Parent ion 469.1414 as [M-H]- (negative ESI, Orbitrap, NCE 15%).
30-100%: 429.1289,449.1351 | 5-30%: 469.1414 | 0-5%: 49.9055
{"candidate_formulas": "C22H25F3N2O4S (-0.1 ppm), C18H30ClF2N4O2PS (+0.7 ppm), C26H27ClO6 (-2.0 ppm), C23H21F3N6S (-2.9 ppm); 174 CHNOPSFCl formulas within 5 ppm", "formula": "C23H21F3N6S", "fragments": "449.1351 C23H19F2N6S-; 429.1289 C23H18FN6S-", "rdbe": "15", "class": "Thienopyrimidines", "groups": "tertiary amine; nitrile; benzene ring; indole; piperidine; thiophene; pyrimidine", "smiles": "C1CC(Nc2ncnc3sc(CC(F)(F)F)cc23)CCN1Cc1ccc2[nH]c(C#N)cc2c1"}
